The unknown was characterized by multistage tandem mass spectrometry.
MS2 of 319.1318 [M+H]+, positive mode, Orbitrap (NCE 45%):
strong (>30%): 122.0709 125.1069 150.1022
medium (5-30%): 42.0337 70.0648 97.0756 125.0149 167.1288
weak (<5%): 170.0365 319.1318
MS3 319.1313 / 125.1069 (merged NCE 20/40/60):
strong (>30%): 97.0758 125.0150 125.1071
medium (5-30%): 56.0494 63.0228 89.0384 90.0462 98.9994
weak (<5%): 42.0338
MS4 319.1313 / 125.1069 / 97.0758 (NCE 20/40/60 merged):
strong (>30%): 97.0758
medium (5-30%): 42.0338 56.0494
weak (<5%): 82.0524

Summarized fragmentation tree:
C16H20ClN4O+, minus C9H7ClN2O gives C7H13N2+, minus C2H4 gives C5H9N2+
1. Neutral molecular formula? C16H19ClN4O
2. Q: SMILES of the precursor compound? CCn1nc(C)c(C=NNC(=O)Cc2ccc(Cl)cc2)c1C
